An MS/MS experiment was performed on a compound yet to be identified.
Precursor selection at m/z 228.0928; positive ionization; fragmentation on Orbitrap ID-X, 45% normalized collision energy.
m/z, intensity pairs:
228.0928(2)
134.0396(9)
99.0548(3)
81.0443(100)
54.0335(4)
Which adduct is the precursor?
[M+H]+
Molecular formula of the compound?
C13H10FN3
Which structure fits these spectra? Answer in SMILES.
N#Cc1ccc(C2CCc3cncn32)c(F)c1
Name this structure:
osilodrostat
